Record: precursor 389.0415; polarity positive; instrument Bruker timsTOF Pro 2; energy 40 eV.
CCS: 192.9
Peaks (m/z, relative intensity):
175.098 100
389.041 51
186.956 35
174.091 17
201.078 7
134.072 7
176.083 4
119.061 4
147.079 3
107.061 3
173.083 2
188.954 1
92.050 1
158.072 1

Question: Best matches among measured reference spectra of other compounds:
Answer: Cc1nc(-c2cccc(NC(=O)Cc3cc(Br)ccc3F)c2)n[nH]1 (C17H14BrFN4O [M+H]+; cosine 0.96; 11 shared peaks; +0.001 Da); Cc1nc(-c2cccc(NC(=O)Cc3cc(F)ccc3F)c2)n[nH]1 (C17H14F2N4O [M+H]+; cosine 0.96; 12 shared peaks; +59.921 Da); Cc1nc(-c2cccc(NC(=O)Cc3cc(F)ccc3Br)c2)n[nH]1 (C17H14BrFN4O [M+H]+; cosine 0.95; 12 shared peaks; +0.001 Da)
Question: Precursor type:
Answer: [M+H]+
Question: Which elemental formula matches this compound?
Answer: C17H14BrFN4O
Question: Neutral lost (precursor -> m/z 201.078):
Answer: C7H6BrF
Question: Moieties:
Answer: amide; benzene ring; aryl fluoride; aryl bromide
Question: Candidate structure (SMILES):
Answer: Cc1nc(-c2cccc(NC(=O)Cc3ccc(Br)c(F)c3)c2)n[nH]1
Question: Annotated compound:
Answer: 2-(4-bromo-3-fluorophenyl)-N-[3-(5-methyl-1H-1,2,4-triazol-3-yl)phenyl]acetamide
